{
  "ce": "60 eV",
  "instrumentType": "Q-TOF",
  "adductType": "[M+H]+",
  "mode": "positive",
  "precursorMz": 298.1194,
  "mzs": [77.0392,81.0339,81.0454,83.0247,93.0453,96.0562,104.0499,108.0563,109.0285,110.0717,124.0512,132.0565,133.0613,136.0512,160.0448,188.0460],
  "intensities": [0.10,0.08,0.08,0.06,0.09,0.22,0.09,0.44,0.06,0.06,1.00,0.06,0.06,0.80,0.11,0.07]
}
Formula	C16H15N3O3
Smiles	Cn1ccc(NC(=O)c2occc2COc2ccccc2)n1
